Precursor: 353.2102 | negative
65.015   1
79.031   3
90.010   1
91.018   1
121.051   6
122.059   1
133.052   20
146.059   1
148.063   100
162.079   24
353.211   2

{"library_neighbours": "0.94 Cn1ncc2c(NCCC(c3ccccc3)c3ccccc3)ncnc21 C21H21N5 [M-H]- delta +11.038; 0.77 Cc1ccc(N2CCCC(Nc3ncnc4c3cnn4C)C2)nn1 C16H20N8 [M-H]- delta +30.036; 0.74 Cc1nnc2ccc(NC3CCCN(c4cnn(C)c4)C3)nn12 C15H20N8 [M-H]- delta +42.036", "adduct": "[M-H]-", "neutral_mass": "354.2168", "formula": "C19H26N6O", "groups": "methoxy; aniline nitrogen; benzene ring; pyrazole; pyrimidine", "smiles": "COc1cccc(NC(CNc2ncnc3c2cnn3C)C(C)(C)C)c1", "instrument": "Bruker timsTOF Pro 2", "collision_energy": "40 eV", "ccs": "191.1"}
